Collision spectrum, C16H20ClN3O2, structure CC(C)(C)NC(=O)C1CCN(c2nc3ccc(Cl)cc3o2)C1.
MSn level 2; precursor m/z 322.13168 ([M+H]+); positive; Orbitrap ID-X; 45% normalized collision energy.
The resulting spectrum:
strong (>30%): 249.04283 [C12H10ClN2O2+]
medium (5-30%): 266.06949 [C12H13ClN3O2+] 57.06983 [C4H9+] 231.03223 [C12H8ClN2O+]
weak (<5%): 221.04797 [C11H10ClN2O+] 322.13190 [C16H21ClN3O2+]
